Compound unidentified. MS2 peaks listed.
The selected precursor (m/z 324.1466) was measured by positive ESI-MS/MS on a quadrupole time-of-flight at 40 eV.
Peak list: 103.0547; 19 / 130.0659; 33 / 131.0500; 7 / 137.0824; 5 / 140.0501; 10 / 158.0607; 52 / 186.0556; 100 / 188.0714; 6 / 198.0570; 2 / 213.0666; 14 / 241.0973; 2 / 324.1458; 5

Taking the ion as [M+H]+, the neutral mass is 324.1466 - 1.0073 = 323.1393 Da.
Accurate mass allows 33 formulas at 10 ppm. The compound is C17H17N5O2 (+3.4 ppm, 12 rings plus double bonds).
Fragment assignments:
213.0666 C12H9N2O2+, loss of C5H9N3
188.0714 C11H10NO2+, loss of C6H8N4
186.0556 C11H8NO2+, loss of C6H10N4
158.0607 C10H8NO+, loss of C7H10N4O
140.0501 C10H6N+, loss of C7H12N4O2
137.0824 C6H9N4+, loss of C11H9NO2
130.0659 C9H8N+, loss of C8H10N4O2
Which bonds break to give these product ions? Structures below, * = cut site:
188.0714 *C(=O)c1ccc(-c2ccco2)nc1C
186.0556 *C(=O)c1ccc(-c2ccco2)nc1C
158.0607 *c1ccc(-c2ccco2)nc1C
137.0824 *N1CCn2c(C)nnc2C1
Structure: Cc1nc(-c2ccco2)ccc1C(=O)N1CCn2c(C)nnc2C1 (C17H17N5O2).
Exact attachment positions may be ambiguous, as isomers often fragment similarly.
